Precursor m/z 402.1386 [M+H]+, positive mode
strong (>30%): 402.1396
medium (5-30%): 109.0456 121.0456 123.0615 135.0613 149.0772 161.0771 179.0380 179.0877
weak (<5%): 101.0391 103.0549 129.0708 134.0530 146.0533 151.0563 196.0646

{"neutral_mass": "401.1306", "candidate_formulas": "C15H29Cl2N3O3S (+1.6 ppm), C21H21ClFN3O2 (+1.7 ppm), C16H30Cl2NO4P (+5.9 ppm), C14H25F6NOS2 (+7.8 ppm), C18H22ClF6N (-7.9 ppm); 137 CHNOPSFCl formulas within 10 ppm", "formula": "C21H21ClFN3O2", "rdbe": "12", "smiles": "Cn1c(CNC(=O)C2(c3ccc(F)cc3)CCOCC2)nc2cc(Cl)ccc21", "name": "N-[(5-chloro-1-methyl-1H-1,3-benzodiazol-2-yl)methyl]-4-(4-fluorophenyl)oxane-4-carboxamide", "instrument": "Bruker timsTOF Pro 2", "collision_energy": "20/40/60 eV combined", "ccs": "194.8"}
